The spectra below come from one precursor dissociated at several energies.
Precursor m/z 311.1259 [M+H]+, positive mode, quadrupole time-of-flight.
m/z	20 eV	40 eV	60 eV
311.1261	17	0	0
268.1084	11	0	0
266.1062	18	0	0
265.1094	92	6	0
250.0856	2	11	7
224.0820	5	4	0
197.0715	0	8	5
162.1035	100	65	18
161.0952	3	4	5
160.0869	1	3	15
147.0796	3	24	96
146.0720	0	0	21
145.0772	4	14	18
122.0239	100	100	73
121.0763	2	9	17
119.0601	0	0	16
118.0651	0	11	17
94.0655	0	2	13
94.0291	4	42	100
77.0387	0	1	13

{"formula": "C15H14N6O2", "smiles": "Cc1ccc(NC(=O)c2cccnc2O)cc1-n1nnnc1C"}
